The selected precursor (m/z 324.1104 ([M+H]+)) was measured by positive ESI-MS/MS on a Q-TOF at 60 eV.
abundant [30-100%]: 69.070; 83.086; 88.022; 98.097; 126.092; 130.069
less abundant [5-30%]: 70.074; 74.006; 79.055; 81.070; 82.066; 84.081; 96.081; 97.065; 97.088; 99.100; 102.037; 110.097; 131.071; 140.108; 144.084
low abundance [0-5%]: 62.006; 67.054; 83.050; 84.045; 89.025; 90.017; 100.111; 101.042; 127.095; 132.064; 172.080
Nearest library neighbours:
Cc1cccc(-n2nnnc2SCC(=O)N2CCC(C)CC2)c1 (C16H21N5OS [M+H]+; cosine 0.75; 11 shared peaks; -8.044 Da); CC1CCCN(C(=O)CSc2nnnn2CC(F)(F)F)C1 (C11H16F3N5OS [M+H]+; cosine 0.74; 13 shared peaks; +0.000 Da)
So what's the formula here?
C11H16F3N5OS
Structure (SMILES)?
CC1CCN(C(=O)CSc2nnnn2CC(F)(F)F)CC1
Which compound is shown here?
1-(4-methylpiperidin-1-yl)-2-{[1-(2,2,2-trifluoroethyl)-1H-1,2,3,4-tetrazol-5-yl]sulfanyl}ethan-1-one
